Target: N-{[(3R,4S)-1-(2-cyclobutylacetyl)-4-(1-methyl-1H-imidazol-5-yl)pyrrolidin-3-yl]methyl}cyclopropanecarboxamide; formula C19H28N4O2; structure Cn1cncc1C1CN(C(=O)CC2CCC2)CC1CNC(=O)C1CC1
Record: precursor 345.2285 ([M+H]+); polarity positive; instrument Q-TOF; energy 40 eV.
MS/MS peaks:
109.0770 , 0.08 | 123.0923 , 0.04 | 135.0924 , 0.20 | 147.0923 , 0.09 | 152.1189 , 0.09 | 164.1192 , 0.14 | 181.1456 , 0.55 | 206.1297 , 0.09 | 220.1453 , 0.35 | 249.1720 , 1.00 | 277.2034 , 0.31 | 345.2298 , 0.08
CCS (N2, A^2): 191.9
